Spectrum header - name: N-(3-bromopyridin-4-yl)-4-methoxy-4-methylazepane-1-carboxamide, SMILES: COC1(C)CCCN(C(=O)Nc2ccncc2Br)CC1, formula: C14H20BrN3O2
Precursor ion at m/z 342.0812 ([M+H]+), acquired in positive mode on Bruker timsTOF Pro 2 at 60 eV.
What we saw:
# large (above 30% of base peak)
198.9507
# medium (5-30%)
83.0855,92.0372,96.0819,102.0555,119.0248,120.0320,172.9716
# small (below 5%)
91.0295,93.0700,94.0287,95.0854,110.0964,112.1124,173.9553
